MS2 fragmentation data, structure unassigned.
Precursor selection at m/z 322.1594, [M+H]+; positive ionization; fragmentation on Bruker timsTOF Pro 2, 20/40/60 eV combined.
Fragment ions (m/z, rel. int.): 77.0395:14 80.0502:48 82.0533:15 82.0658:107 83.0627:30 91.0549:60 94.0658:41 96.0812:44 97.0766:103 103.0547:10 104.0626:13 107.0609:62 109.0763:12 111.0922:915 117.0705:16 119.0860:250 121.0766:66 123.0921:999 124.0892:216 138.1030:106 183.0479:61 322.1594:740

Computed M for [M+H]+: 322.1594 - 1.0073 = 321.1521
Formula: C16H23N3O2S, +3.2 ppm, RDBE 7 (one of 33 candidates at 10 ppm).
Working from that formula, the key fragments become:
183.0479 C9H11O2S+, loss of C7H13N3
138.1030 C7H12N3+, loss of C9H12O2S
123.0921 C7H11N2+, loss of C9H13NO2S
121.0766 C7H9N2+, loss of C9H15NO2S
119.0860 C9H11+, loss of C7H13N3O2S
111.0922 C6H11N2+, loss of C10H13NO2S
107.0609 C6H7N2+, loss of C10H17NO2S
97.0766 C5H9N2+, loss of C11H15NO2S
80.0502 C5H6N+, loss of C11H18N2O2S
Fragments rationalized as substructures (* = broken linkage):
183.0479 *S(=O)(=O)c1c(C)cc(C)cc1C
138.1030 *NCc1c(C)nn(C)c1C
123.0921 *Cc1c(C)nn(C)c1C
121.0766 *Cc1c(C)nn(C)c1C
Annotation: Cc1cc(C)c(S(=O)(=O)NCc2c(C)nn(C)c2C)c(C)c1, C16H23N3O2S
